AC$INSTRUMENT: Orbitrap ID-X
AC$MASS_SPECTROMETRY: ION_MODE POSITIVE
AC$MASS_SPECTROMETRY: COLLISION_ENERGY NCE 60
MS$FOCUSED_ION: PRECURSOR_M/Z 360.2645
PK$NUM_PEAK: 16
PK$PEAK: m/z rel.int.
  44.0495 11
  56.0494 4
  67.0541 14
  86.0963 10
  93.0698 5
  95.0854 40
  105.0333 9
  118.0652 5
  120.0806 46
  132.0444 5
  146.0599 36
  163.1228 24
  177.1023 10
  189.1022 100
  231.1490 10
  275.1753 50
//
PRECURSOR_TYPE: [M+H]+
Suggest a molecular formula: C21H33N3O2
Which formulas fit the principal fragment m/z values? 275.1753 C16H23N2O2+; 189.1022 C11H13N2O+; 146.0599 C9H8NO+; 120.0806 C8H10N+; 95.0854 C7H11+
Substructure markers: 105.0333 = benzoyl
What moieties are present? amide, alcohol, tertiary amine, aniline nitrogen, benzene ring, piperazine
Structure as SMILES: CC(C)N1CCN(c2ccc(C(=O)NCC3CCCCC3O)cc2)CC1
